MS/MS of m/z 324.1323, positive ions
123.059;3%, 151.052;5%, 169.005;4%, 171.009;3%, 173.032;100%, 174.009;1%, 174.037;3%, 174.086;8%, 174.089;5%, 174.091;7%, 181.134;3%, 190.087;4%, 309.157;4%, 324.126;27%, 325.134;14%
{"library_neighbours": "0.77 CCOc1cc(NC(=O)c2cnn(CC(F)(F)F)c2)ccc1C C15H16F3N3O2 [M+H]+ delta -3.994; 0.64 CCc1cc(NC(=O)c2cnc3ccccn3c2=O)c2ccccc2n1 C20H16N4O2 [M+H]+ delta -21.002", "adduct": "[M+Na]+", "candidate_formulas": "C16H19N3O3 (+1.5 ppm), C14H21F2N3S (+2.2 ppm), C13H20FN3O4 (-2.3 ppm), C13H26ClF2NS (-3.9 ppm), C14H24NO4P (-4.0 ppm); 31 CHNOPSFCl formulas within 10 ppm", "formula": "C16H19N3O3", "rdbe": "9", "smiles": "N(C(=O)Nc1cccn(C)c1=O)C(CO)Cc1ccccc1", "instrument": "Bruker timsTOF Pro 2", "collision_energy": "20 eV", "ccs": "171.7"}
